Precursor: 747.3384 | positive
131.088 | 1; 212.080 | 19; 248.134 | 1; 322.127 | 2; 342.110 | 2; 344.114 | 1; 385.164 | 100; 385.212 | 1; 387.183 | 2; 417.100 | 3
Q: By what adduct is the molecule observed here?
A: [2M+Na]+
Q: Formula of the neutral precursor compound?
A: C21H22N4O2
Q: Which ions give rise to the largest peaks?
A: 385.164 C21H22N4NaO2+, 212.080 C10H11N3NaO+
Q: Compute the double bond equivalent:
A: 13
Q: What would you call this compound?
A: 1-methyl-1-[(4-oxo-3,4-dihydroquinazolin-2-yl)methyl]-3-[(1-phenylcyclopropyl)methyl]urea
Q: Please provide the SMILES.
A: CN(Cc1nc2ccccc2c(=O)[nH]1)C(=O)NCC1(c2ccccc2)CC1
Q: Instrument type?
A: Bruker timsTOF Pro 2
Q: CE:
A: 40 eV
Q: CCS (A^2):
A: 260.7
